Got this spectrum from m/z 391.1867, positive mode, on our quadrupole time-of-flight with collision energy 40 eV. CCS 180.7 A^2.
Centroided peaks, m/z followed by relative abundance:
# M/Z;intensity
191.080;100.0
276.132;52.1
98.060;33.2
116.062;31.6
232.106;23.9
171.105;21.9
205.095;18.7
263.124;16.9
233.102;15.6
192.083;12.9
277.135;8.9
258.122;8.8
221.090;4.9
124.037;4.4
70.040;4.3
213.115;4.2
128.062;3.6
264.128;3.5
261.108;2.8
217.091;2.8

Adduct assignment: [M+H]+. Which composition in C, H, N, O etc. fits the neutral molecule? C16H22F4N6O. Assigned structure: Cc1nn(CC(F)(F)F)c(C)c1C1COCCN1Cc1ncnn1CCF.
